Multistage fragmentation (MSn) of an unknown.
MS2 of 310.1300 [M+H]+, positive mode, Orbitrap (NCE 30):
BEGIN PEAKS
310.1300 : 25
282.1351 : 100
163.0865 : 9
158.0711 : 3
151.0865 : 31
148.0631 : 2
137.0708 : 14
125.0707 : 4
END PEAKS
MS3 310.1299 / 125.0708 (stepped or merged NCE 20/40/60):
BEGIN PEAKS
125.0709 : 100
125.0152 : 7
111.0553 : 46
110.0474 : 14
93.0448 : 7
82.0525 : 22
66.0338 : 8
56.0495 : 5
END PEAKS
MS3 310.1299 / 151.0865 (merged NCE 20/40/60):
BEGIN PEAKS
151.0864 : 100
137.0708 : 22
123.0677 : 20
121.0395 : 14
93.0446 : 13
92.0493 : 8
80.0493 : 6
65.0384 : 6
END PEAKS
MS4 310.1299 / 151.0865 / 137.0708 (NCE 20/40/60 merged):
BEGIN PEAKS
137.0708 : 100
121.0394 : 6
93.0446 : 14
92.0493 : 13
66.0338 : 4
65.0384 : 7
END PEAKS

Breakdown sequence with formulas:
C16H16N5O2+, minus C10H7N3O gives C6H9N2O+
C16H16N5O2+, minus C8H5N3O gives C8H11N2O+, minus CH2 gives C7H9N2O+
1. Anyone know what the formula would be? C16H15N5O2
2. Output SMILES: COc1cc(N2CCN(c3ccc(C#N)cn3)CC2=O)ccn1
